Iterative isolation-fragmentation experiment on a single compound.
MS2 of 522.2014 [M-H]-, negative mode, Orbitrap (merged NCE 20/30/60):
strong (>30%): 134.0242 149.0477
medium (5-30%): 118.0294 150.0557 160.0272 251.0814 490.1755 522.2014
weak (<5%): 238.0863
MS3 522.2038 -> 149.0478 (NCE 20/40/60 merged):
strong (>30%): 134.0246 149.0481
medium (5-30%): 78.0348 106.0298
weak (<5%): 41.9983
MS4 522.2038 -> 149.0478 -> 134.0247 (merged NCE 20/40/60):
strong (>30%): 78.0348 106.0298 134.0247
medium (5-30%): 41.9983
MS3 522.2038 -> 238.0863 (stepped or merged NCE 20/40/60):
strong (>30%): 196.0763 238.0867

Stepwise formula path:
C31H28N3O5- -(C23H21N2O3)-> C8H7NO2- -(CH3)-> C7H4NO2-
C31H28N3O5- -(C16H16N2O3)-> C15H12NO2-
formula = C31H29N3O5
smiles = COc1ccc(C2Nc3cccc(O)c3C(=O)N2Cc2ccccc2)cc1COc1ccc(NC(C)=O)cc1
